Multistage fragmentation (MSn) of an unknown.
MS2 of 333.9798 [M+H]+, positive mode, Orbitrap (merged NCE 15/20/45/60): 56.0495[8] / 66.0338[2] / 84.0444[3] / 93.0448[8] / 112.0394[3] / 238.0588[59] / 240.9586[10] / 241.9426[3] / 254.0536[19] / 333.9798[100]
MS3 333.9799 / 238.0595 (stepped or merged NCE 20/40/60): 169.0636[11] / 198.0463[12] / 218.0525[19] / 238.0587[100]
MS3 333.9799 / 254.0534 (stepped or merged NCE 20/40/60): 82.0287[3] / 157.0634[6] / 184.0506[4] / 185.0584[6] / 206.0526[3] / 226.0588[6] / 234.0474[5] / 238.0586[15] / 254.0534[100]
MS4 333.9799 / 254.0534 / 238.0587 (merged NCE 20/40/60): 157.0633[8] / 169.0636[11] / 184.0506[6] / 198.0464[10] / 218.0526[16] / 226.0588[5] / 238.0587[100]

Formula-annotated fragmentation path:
C11H8BrF3N3O+, minus BrHO gives C11H7F3N3+
C11H8BrF3N3O+, minus BrH gives C11H7F3N3O+, minus O gives C11H7F3N3+
Suggest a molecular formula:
C11H7BrF3N3O
What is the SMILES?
Oc1cccnc1Nc1ncc(C(F)(F)F)cc1Br
